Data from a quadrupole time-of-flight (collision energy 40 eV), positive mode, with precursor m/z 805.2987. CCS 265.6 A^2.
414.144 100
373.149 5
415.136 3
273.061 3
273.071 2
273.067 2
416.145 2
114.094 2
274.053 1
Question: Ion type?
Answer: [2M+Na]+
Question: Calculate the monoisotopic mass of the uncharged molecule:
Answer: 391.1543
Question: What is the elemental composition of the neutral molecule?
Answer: C19H22FN3O5
Question: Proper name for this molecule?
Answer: 2-{3-[3-(3-fluoro-4-methylphenyl)-1,2,4-oxadiazol-5-yl]-N-(oxan-4-yl)propanamido}acetic acid
Question: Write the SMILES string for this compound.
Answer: Cc1ccc(-c2noc(CCC(=O)N(CC(=O)O)C3CCOCC3)n2)cc1F
